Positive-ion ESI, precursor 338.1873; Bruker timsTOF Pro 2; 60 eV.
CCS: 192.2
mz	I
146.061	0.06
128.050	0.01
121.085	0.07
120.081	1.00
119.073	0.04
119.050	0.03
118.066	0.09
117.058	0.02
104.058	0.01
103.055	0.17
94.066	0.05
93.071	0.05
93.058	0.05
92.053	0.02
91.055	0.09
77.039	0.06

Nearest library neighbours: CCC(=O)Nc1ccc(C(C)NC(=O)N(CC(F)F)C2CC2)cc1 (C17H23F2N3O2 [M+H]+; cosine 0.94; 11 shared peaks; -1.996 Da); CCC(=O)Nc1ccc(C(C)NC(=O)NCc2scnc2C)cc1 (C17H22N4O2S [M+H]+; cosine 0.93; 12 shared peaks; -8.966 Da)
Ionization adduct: [M+H]+
Candidate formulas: C11H25FN7O2P (+2.6 ppm), C20H23N3O2 (+3.0 ppm), C15H29FNO4P (-5.3 ppm), C13H20FN9O (+7.5 ppm); 29 CHNOPSFCl formulas within 10 ppm
Formula: C20H23N3O2
Fingerprint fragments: 91.055 = benzyl/tropylium, 77.039 = phenyl
Rings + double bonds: 11
Substance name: N-[1-(4-propanamidophenyl)ethyl]-2,3-dihydro-1H-isoindole-2-carboxamide
Output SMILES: CCC(=O)Nc1ccc(C(C)NC(=O)N2Cc3ccccc3C2)cc1
